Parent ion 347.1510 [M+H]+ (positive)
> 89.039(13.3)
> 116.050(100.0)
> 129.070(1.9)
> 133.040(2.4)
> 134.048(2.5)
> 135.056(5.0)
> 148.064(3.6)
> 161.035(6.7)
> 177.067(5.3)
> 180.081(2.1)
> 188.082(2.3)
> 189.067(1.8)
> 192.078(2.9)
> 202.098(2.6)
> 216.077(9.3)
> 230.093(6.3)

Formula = C20H18N4O2
Smiles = C=CCN(Cc1ccc(C#N)cc1)C(=O)c1cc(C)nc2onc(C)c12
Instrument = Bruker timsTOF Pro 2
Collision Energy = 40 eV
Ccs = 184.8
